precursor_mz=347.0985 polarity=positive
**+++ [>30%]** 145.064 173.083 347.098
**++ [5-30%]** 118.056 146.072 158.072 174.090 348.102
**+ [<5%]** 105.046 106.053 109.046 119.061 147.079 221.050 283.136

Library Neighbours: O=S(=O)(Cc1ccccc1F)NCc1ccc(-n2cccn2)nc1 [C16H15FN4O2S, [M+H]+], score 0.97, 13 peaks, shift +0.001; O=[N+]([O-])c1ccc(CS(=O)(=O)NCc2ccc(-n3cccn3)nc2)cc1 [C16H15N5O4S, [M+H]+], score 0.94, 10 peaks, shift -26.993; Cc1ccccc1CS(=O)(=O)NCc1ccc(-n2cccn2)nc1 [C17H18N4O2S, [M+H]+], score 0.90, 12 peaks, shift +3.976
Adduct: [M+H]+
Neutral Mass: 346.0900
Formula: C16H15FN4O2S
Fragments: 146.072 C8H8N3+; 109.046 C7H6F+
Smiles: O=S(=O)(Cc1cccc(F)c1)NCc1ccc(-n2cccn2)nc1
Instrument: Bruker timsTOF Pro 2
Collision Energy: 20/40/60 eV combined
Ccs: 172.7
